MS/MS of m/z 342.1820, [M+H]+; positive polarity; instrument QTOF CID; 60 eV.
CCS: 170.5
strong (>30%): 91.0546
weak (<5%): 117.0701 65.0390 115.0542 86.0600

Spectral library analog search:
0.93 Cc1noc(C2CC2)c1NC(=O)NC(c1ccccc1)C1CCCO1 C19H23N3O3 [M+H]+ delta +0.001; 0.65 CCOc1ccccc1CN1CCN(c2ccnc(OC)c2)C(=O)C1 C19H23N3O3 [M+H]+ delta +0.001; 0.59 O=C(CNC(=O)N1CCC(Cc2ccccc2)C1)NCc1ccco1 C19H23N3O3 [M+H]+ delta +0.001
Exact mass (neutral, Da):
341.1739
Possible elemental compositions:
C19H23N3O3 (+2.3 ppm), C17H28NO4P (-2.6 ppm), C17H20FN7 (-5.0 ppm), C13H28ClN3O5 (+8.7 ppm); 41 CHNOPSFCl formulas within 10 ppm
From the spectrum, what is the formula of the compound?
C19H23N3O3
What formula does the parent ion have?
C19H24N3O3+
Can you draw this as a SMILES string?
c1cccc(CC2(C(=O)N3CCOC(c4nnc(C)o4)C3)CCC2)c1
